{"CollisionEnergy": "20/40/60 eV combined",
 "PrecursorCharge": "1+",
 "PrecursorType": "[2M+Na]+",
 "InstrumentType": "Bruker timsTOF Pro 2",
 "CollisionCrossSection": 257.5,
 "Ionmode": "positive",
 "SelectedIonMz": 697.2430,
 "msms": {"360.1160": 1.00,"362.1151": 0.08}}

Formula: C16H20FN3O2S
Precursor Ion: C32H40F2N6NaO4S2+
Rdbe: 8
